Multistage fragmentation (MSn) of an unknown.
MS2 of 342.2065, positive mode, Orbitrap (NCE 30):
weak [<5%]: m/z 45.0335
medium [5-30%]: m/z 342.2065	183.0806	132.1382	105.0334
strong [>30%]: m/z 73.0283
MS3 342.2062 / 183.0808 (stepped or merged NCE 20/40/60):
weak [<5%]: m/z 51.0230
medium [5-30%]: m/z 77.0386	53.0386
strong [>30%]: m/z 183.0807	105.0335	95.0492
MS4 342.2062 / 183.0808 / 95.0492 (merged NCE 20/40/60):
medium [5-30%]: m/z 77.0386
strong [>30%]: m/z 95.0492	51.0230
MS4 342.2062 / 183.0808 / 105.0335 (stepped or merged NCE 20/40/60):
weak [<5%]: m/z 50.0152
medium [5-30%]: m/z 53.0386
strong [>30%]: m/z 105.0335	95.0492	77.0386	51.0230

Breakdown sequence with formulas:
C21H28NO3+, minus C8H17NO2 gives C13H11O+, minus C6H6 gives C7H5O+
{"adduct": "[M]+", "formula": "C21H28NO3+", "class": "Benzene and substituted derivatives / Diphenylmethanes", "smiles": "CC[N+](C)(CC)CCOC(=O)C(O)(c1ccccc1)c1ccccc1", "name": "Methylbenactyzium"}
